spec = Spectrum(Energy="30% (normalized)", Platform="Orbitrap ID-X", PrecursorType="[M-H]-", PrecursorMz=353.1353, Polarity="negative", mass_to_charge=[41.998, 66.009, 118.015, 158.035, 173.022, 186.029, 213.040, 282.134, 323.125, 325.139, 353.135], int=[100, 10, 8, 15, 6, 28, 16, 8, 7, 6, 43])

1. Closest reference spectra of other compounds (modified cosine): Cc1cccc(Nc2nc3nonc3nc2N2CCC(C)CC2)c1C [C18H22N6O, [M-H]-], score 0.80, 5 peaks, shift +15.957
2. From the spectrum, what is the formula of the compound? C17H18N6O3
3. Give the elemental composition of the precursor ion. C17H17N6O3-
4. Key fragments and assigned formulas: 325.139 C16H17N6O2-; 323.125 C16H15N6O2-; 118.015 C4N5-
5. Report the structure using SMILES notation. CC1CCCN(c2nc3nonc3nc2Nc2ccc3c(c2)OCO3)C1
